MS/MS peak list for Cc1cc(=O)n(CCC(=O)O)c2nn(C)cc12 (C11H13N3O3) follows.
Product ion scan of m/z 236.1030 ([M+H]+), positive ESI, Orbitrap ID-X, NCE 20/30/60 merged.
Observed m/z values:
≤ 5 % at m/z 95.0601, 105.0445, 119.0602, 146.0712.
5–30 % at m/z 55.0177, 236.1028.
> 30 % at m/z 164.0818, 218.0924.
